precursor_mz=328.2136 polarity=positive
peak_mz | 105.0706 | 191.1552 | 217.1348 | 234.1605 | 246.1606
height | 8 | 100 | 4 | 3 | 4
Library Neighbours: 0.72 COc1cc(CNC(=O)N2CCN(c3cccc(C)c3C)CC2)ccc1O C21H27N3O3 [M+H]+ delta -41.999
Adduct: [M+H]+
Neutral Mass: 327.2059
Formula: C18H25N5O
Smiles: Cc1ccccc1CN1CCN(C(=O)NCc2c[nH]nc2C)CC1
Instrument: Bruker timsTOF Pro 2
Collision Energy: 20 eV
Ccs: 177.9
